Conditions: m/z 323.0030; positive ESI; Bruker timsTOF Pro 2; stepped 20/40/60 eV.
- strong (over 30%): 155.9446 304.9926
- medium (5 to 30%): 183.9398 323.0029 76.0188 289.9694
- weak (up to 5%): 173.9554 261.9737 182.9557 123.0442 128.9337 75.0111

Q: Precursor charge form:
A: [M+H]+
Q: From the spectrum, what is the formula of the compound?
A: C13H11BrN2O3
Q: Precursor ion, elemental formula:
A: C13H12BrN2O3+
Q: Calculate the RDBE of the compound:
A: 9
Q: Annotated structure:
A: c1(C(=O)Nc2cc(OC)ccc2O)ncccc1Br
